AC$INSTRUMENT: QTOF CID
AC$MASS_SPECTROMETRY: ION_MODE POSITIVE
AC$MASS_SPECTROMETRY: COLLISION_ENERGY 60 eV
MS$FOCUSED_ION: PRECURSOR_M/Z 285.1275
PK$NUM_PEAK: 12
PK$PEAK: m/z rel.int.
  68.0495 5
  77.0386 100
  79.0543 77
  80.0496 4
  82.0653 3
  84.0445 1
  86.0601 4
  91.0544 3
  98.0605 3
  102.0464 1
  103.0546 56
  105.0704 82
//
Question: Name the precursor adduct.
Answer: [M+H]+
Question: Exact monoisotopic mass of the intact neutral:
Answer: 284.1195
Question: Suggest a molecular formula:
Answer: C13H20N2O3S
Question: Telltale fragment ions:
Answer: 77.0386 = phenyl
Question: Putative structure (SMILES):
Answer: Cc1ccc(S(=O)(=O)N2CCOC(CN)C2)c(C)c1
